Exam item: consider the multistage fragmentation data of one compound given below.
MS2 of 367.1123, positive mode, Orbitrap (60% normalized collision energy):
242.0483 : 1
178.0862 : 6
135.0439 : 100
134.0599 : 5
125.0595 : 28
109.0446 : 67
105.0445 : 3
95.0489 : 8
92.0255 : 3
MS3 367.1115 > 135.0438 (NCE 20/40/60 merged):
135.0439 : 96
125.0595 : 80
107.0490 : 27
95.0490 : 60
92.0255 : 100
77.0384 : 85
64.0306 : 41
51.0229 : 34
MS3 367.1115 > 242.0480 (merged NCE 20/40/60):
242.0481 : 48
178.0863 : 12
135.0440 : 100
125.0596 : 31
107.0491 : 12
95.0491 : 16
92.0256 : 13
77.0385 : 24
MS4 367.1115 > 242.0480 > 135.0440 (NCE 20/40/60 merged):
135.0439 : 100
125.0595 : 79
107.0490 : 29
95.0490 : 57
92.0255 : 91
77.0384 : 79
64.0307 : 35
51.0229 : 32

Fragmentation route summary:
C17H20FN2O4S+ -(C9H13FN2O2S)-> C8H7O2+
C17H20FN2O4S+ -(C7H8FN)-> C10H12NO4S+ -(C2H5NO2S)-> C8H7O2+
Adduct	[M+H]+
Formula	C17H19FN2O4S
Smiles	COc1cccc(C(=O)NCCS(=O)(=O)NCc2ccc(F)cc2)c1
